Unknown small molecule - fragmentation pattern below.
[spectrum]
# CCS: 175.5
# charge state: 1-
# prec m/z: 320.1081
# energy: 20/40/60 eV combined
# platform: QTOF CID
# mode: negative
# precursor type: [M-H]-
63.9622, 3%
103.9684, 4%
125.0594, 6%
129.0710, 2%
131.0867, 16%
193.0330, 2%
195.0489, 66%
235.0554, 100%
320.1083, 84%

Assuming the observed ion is [M-H]-, M is 320.1081 + 1.0073 = 321.1154 Da.
Of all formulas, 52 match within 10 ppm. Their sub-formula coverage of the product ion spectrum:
C12H20FN3O4S -1.5 ppm, 100%
C15H19N3O3S +2.1 ppm, 100%
C9H20N7O2PS +5.3 ppm, 100%
Tie-break: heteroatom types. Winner C15H19N3O3S (+2.1 ppm, RDBE 8); runner-up C12H20FN3O4S needs more element kinds.
Explained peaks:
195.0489 C10H11O2S-, loss of C5H7N3O
131.0867 C10H11-, loss of C5H7N3O3S
Rough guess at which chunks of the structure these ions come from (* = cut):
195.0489 *S(=O)(=O)c1cccc2c1CCCC2
131.0867 *c1cccc2c1CCCC2
Formula C15H19N3O3S - structure CCCc1nnc(NS(=O)(=O)c2cccc3c2CCCC3)o1.
